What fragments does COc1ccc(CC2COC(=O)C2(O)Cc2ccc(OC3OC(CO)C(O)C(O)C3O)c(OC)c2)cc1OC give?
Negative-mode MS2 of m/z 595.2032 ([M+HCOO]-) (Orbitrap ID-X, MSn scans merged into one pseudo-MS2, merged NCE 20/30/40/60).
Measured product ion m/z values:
major (>30%): 99.0087 [C4H3O3-]	387.1445 [C21H23O7-] | moderate (5-30%): 44.9976 [CHO2-]	121.0295 [C7H5O2-]	122.0372 [C7H6O2-]	136.0529 [C8H8O2-]	163.0400 [C9H7O3-]	193.0867 [C11H13O3-]	329.1390 [C19H21O5-] | minor (<5%): 249.0765 [C13H13O5-]	357.1338 [C20H21O6-]	372.1210 [C20H20O7-]
